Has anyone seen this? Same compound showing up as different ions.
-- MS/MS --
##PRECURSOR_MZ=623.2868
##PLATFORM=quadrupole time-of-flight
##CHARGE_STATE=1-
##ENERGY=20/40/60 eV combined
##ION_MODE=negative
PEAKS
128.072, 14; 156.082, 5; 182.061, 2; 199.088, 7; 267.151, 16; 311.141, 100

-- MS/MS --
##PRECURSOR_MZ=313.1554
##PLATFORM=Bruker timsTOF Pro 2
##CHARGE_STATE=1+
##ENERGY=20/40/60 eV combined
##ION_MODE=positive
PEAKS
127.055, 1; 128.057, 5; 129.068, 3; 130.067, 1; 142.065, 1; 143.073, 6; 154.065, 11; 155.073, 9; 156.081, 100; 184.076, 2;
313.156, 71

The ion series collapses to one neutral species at 312.1470 from 623.2868 as [2M-H]-, 312.1481 from 313.1554 as [M+H]+.
{"formula": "C18H20N2O3", "fragments": "from the [2M-H]- precursor, 311.141 C18H19N2O3-, 267.151 C17H19N2O-, 199.088 C12H11N2O-, 156.082 C11H10N-, 128.072 C6H10NO2-", "smiles": "CC1CN(C(=O)CCc2ccnc3ccccc23)CC1C(=O)O"}
